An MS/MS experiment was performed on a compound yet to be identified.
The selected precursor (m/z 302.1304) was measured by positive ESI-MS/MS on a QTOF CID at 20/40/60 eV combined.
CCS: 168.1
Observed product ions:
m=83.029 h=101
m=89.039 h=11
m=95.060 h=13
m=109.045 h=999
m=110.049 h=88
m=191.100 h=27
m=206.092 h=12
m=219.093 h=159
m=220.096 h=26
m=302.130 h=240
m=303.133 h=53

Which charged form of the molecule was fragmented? [M+H]+. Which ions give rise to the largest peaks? 219.093 C12H12FN2O+; 109.045 C7H6F+. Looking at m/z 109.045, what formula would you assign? C7H6F+. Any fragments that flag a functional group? 109.045 = fluorobenzyl. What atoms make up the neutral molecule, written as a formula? C16H16FN3O2. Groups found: urea; benzene ring; aryl fluoride; alkyne. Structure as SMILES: C#CCN(Cc1ccc(F)cc1)C(=O)NCc1cc(C)on1.
